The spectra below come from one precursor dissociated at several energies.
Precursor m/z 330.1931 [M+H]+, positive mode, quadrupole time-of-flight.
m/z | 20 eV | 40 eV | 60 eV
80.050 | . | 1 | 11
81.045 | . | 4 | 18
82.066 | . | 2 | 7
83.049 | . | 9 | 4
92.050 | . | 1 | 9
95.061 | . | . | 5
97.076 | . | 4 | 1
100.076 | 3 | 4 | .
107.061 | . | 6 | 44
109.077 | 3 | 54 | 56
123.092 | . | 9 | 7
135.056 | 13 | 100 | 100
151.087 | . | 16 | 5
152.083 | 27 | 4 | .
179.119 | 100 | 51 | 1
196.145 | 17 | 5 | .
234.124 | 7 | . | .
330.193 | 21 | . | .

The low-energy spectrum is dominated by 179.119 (C10H15N2O+), the high-energy spectrum by 135.056 (C7H7N2O+).
FRAGMENTS: 196.145 C10H18N3O+; 179.119 C10H15N2O+; 152.083 C7H10N3O+; 151.087 C8H11N2O+; 135.056 C7H7N2O+; 109.077 C6H9N2+; 107.061 C6H7N2+; 81.045 C4H5N2+
FORMULA: C17H23N5O2
SMILES: CCn1cc(C2OCCCC2NC(=O)Nc2cnccc2C)cn1
